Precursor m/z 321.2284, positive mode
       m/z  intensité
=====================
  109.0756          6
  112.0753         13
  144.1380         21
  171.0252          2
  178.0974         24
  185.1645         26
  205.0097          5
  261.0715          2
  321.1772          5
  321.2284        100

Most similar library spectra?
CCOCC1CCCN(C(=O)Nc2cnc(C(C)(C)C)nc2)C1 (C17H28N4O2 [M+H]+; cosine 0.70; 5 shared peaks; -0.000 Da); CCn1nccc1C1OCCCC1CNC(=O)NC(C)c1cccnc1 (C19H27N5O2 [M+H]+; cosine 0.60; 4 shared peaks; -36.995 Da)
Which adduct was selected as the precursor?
[M+H]+
Which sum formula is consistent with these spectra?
C17H28N4O2
Can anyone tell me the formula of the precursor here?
C17H29N4O2+
Unsaturation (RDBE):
6
Substructures:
amide; piperidine; pyrazole
Structural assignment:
Cc1n[nH]c(C)c1CC(=O)N1CCC(C(=O)NCC(C)C)CC1
Instrument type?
Orbitrap ID-X
Collision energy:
NCE 20%
